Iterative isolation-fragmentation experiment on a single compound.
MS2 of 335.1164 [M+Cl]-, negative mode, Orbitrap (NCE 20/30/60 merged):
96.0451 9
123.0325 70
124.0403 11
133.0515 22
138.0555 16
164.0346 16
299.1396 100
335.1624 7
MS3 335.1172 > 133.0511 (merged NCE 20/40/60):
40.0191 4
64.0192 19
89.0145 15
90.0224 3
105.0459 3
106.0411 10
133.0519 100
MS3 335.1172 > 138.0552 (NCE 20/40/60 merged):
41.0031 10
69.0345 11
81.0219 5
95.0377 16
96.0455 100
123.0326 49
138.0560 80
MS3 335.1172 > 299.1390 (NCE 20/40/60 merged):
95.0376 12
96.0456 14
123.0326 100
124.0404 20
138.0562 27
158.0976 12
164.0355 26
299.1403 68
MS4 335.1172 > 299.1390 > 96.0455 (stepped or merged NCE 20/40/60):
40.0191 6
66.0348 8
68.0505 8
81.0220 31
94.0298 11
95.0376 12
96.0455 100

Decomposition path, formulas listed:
C17H20ClN2O3- -(C10H12ClNO)-> C7H8NO2-
C17H20ClN2O3- -(ClH)-> C17H19N2O3- -(C12H13NO2)-> C5H6NO-
{"formula": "C17H20N2O3", "smiles": "Cc1[nH]ccc(=O)c1OCC(=O)Nc1ccc(C(C)C)cc1"}
